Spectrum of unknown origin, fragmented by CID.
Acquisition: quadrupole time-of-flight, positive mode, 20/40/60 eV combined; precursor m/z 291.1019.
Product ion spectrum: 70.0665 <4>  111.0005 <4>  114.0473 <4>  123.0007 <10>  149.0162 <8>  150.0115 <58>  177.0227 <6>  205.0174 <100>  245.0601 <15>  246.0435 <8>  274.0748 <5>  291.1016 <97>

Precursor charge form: [M+H]+
So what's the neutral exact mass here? 290.0934
Formula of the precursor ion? C14H16ClN4O+
Peak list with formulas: 274.0748 C14H13ClN3O+; 246.0435 C12H9ClN3O+; 245.0601 C12H10ClN4+; 205.0174 C10H6ClN2O+; 177.0227 C9H6ClN2+; 111.0005 C6H4Cl+; 70.0665 C4H8N+
Interpret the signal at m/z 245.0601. C12H10ClN4+
Substructure-indicative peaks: 70.0665 = pyrrolinium (proline/pyrrolidine immonium)
MolecularFormula: C14H15ClN4O
What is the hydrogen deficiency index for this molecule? 9
Which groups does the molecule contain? amide, primary amine, benzene ring, pyrrolidine, pyrazole, aryl chloride
Structure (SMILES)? NC1CCN(C(=O)c2cc(-c3ccc(Cl)cc3)n[nH]2)C1
